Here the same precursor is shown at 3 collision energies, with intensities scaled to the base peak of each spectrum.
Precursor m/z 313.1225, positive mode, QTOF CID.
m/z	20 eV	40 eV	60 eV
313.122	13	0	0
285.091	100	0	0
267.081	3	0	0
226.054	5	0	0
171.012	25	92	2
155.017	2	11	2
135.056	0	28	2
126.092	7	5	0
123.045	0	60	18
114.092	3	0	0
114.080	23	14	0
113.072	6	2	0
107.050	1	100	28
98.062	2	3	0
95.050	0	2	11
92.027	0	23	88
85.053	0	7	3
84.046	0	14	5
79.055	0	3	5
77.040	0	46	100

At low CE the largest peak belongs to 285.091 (C12H17N2O4S+); by high CE, 77.040 (C6H5+) is largest.
ADDUCT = [M+H]+
FORMULA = C14H20N2O4S
SMILES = COc1ccc(S(=O)(=O)N2CC(NC3CCOC3)C2)cc1
